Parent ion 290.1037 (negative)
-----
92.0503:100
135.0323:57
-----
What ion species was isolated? [M-H]-. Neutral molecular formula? C15H17NO5. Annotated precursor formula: C15H16NO5-. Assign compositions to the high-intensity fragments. 135.0323 C7H5NO2-; 92.0503 C6H6N-. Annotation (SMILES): c1cc(C(=O)O)ccc1NC1CC(=O)OC1C=CC(C)O. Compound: Obscurolide A1. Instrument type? Orbitrap ID-X. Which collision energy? NCE 30%.
